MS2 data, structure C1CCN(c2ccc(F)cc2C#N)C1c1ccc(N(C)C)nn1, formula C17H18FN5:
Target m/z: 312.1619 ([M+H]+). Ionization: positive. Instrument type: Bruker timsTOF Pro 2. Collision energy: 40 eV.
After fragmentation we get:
(119.061, 0.19) [C7H7N2+]  (133.077, 0.26) [C8H9N2+]  (149.052, 0.71) [C8H6FN2+]  (150.104, 0.22) [C8H12N3+]  (162.103, 0.20) [C9H12N3+]  (163.111, 0.23) [C9H13N3+]  (164.119, 1.00) [C9H14N3+]  (172.057, 0.25) [C11H7FN+]  (176.119, 0.70) [C10H14N3+]  (189.083, 0.53) [C11H10FN2+]
CCS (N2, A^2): 172.2
